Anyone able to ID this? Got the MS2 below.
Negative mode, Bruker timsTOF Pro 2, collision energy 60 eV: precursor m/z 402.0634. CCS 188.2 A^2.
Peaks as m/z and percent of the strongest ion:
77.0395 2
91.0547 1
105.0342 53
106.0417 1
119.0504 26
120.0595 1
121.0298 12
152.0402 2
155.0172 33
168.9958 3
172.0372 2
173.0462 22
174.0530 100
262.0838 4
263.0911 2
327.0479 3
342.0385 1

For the [M-H]- case the neutral comes to 402.0634 + 1.0073 = 403.0707 Da.
201 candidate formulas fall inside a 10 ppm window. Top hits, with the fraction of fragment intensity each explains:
C14H11FN9O3P +0.1 ppm, 100%
C11H16ClF2N5O7 +0.1 ppm, 100%
C15H11ClFN9O2 -0.4 ppm, 100%
C17H16F3NO5S +1.4 ppm, 100%
C15H13N7O5S +2.0 ppm, 100%
On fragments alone C17H16F3NO5S and C15H13N7O5S are a draw. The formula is C17H16F3NO5S (+1.4 ppm, RDBE 9).
Peak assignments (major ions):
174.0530 C8H7F3N-, loss of C9H8O5S
155.0172 C7H7O2S-, loss of C10H8F3NO3
121.0298 C7H5O2-, loss of C10H10F3NO3S
119.0504 C8H7O-, loss of C9H8F3NO4S
105.0342 C7H5O-, loss of C10H10F3NO4S
Everything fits 2-(4-methoxy-3-{[4-methyl-3-(trifluoromethyl)phenyl]sulfamoyl}phenyl)acetic acid, C17H16F3NO5S, SMILES COc1ccc(CC(=O)O)cc1S(=O)(=O)Nc1ccc(C)c(C(F)(F)F)c1.
